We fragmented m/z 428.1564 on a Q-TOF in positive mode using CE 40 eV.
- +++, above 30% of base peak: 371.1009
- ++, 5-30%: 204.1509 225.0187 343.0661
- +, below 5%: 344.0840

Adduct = [M+H]+
Neutral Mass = 427.1501
Precursor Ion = C21H26N5OS2+
Fragments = 371.1009 C18H19N4OS2+, 204.1509 C12H18N3+
Formula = C21H25N5OS2
Groups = amide, tertiary amine, aniline nitrogen, pyridine, thiophene, thiazole
Smiles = c1nc(N2CCCN(C)CC2)ccc1CNC(=O)c1sc(-c2ccsc2)nc1C
Name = 4-methyl-N-{[6-(4-methyl-1,4-diazepan-1-yl)pyridin-3-yl]methyl}-2-(thiophen-3-yl)-1,3-thiazole-5-carboxamide
